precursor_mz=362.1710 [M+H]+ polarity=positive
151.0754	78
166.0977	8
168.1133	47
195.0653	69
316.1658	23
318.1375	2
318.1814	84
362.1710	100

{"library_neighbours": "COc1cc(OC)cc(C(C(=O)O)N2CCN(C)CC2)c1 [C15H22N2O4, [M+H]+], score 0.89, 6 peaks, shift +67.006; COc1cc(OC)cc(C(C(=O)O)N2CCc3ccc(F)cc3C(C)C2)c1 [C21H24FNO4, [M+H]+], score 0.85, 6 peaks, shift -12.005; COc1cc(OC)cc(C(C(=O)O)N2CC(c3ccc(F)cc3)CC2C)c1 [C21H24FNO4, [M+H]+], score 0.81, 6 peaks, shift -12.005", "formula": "C18H23N3O5", "neutral_losses": "CO2 (carbon dioxide) to 318.1814; CH2O2 (formic acid (or H2O + CO)) to 316.1658", "smiles": "COc1cc(OC)cc(C(C(=O)O)N2CCCC(c3nc(C)no3)C2)c1", "instrument": "Orbitrap ID-X", "collision_energy": "20% (normalized)"}
